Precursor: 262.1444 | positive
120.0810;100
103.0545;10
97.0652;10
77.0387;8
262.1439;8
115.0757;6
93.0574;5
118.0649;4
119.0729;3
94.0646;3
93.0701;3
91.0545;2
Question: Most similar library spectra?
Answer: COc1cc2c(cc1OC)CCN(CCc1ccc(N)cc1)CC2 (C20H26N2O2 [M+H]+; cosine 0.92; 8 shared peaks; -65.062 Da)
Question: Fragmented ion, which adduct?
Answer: [M+H-NH3]+
Question: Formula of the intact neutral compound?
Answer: C15H22N2O3
Question: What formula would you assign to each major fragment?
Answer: 120.0810 C8H10N+, 115.0757 C6H11O2+, 103.0545 C8H7+, 97.0652 C6H9O+, 77.0387 C6H5+
Question: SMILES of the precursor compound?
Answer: c1(NC(=O)C2(CO)CCOCC2)ccc(C(C)N)cc1
Question: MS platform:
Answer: Bruker timsTOF Pro 2
Question: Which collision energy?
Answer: stepped 20/40/60 eV
Question: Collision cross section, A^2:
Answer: 161.6
